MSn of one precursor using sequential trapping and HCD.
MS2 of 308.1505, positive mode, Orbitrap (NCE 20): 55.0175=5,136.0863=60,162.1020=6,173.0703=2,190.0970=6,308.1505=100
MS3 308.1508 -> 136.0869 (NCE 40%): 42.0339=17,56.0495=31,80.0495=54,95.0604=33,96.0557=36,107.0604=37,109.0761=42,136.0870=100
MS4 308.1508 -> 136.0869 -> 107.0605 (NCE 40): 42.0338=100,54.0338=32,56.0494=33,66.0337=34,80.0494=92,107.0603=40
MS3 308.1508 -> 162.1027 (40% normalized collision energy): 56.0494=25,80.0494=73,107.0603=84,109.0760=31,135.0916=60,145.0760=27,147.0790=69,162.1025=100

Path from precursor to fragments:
C17H18N5O+ -(C10H8N2O)-> C7H10N3+ -(CH3N)-> C6H7N2+
C17H18N5O+ -(C8H6N2O)-> C9H12N3+
Adduct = [M+H]+
Formula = C17H17N5O
Smiles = c1(C2CN(c3nc(C)cnc3C)C2)nc(-c2ccccc2)no1
